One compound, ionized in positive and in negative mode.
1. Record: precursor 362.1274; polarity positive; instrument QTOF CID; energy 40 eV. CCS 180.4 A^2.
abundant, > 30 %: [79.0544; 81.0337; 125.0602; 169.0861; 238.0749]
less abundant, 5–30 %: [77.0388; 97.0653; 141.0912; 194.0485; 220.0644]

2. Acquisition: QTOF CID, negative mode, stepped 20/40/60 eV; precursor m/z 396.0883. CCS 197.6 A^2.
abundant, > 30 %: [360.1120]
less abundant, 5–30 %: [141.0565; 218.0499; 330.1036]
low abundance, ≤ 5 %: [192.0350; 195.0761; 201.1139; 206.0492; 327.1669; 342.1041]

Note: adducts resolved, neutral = 361.1201 from 362.1274 as [M+H]+, 361.1189 from 396.0883 as [M+Cl]-.
Formula	C18H20ClN3O3
Fragments	from the [M+Cl]- precursor, 360.1120 C18H19ClN3O3-; 330.1036 C17H17ClN3O2-; 218.0499 C11H9ClN3-; 206.0492 C10H9ClN3-
Smiles	C(O)Cn1nc(-c2ccc(Cl)cc2)cc1NC(=O)C1CC2CCC1O2
